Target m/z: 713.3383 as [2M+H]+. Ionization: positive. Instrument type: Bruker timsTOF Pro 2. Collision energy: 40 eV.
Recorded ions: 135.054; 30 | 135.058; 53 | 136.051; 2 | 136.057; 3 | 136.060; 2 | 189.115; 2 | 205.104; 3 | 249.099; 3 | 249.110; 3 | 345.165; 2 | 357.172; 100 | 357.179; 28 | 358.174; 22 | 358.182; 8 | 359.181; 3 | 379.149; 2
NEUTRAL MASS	356.1649
PRECURSOR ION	C38H43F2N8O4+
FRAGMENTS	357.172 C19H22FN4O2+
FORMULA	C19H21FN4O2
GROUPS	amide; benzene ring; pyrazole; aryl fluoride
SMILES	O=C(c1ccc(F)cc1)N1CCCN(C(=O)c2cnn3c2CCC3)CC1
NAME	1-(4-fluorobenzoyl)-4-{4H,5H,6H-pyrrolo[1,2-b]pyrazole-3-carbonyl}-1,4-diazepane
